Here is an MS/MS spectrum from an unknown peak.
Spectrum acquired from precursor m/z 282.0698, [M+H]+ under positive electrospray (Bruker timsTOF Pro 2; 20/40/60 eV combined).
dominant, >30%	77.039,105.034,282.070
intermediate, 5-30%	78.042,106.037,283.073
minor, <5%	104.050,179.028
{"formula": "C15H11N3OS", "smiles": "O=C(Nc1nc(-c2ccccc2)ns1)c1ccccc1"}
